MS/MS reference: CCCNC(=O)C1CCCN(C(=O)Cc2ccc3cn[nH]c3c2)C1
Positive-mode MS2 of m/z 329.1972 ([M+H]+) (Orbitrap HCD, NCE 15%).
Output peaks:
s (above 30% of base peak)	329.1971 [C18H25N4O2+]
m (5-30%)	171.1489 [C9H19N2O+] / 270.1232 [C15H16N3O2+]
w (below 5%)	311.1872 [C18H23N4O+]
